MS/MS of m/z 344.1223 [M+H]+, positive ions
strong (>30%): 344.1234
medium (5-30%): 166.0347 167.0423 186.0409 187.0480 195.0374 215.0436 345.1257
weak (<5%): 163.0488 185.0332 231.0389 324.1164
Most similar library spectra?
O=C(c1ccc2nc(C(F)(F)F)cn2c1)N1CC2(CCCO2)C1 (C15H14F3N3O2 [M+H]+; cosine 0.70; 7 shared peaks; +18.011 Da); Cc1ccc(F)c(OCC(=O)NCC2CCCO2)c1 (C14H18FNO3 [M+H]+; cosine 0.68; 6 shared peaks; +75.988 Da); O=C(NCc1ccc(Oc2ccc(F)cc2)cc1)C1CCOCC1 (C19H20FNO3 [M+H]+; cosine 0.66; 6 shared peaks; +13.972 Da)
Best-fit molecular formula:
C15H16F3N3O3
Give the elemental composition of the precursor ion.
C15H17F3N3O3+
What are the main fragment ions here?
215.0436 C9H6F3N2O+, 186.0409 C8H5F3N2+, 185.0332 C8H4F3N2+
Q: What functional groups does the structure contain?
amide, alcohol, methoxy, pyridine, pyrrolidine, imidazole, trifluoromethyl
Molecule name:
[(2S,4R)-4-methoxy-1-[2-(trifluoromethyl)imidazo[1,2-a]pyridine-6-carbonyl]pyrrolidin-2-yl]methanol
Inferred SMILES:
COC1CC(CO)N(C(=O)c2ccc3nc(C(F)(F)F)cn3c2)C1
Instrument:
Bruker timsTOF Pro 2
CE:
20/40/60 eV combined
CCS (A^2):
178.2
